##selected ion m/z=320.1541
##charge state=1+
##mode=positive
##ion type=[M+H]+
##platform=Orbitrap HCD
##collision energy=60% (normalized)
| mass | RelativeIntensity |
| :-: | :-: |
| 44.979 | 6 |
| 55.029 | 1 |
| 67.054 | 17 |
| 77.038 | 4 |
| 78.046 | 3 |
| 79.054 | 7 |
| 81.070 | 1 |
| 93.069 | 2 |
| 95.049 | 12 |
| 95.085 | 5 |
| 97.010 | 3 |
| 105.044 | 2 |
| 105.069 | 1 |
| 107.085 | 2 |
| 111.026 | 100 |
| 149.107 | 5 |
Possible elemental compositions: C15H21N5OS (+0.4 ppm), C7H23ClFN9S (-0.5 ppm), C10H24F2N3O4P (-1.3 ppm), C14H23ClFN3O2 (+1.7 ppm), C12H19F2N5O3 (+3.8 ppm); 17 CHNOPSFCl formulas within 5 ppm. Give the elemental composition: C15H21N5OS. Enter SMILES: OC1CCC2CN(c3nnnn3CCc3cccs3)CC2C1.
